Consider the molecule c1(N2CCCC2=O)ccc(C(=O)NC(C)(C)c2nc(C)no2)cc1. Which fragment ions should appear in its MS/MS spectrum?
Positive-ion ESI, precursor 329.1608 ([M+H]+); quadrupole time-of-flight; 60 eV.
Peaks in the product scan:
Abundant (above 30% of base peak)	104.050 [C7H6N+], 117.058 [C8H7N+], 120.045 [C7H6NO+], 132.045 [C8H6NO+], 160.076 [C10H10NO+], 188.071 [C11H10NO2+]
Less abundant (5-30%)	91.055, 92.050 [C6H6N+], 105.058 [C7H7N+], 105.070, 115.055 [C9H7+], 117.070 [C9H9+], 130.066 [C9H8N+], 131.073 [C9H9N+], 132.081 [C9H10N+]
Low abundance (below 5%)	118.029 [C7H4NO+]
Ion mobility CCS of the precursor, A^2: 183.9
